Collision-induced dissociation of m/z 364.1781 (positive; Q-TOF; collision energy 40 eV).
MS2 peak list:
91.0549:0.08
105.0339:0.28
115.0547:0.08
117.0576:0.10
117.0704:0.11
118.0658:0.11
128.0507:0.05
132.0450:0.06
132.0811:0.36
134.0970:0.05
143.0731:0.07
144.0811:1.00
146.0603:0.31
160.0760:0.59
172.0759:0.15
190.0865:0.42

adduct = [M+H]+
formula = C20H21N5O2
fragments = 190.0865 C11H12NO2+; 160.0760 C10H10NO+; 146.0603 C9H8NO+; 144.0811 C10H10N+; 132.0811 C9H10N+
smiles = Cc1nc(-c2cccc(NC(=O)c3ccccc3N3CCOCC3)c2)n[nH]1
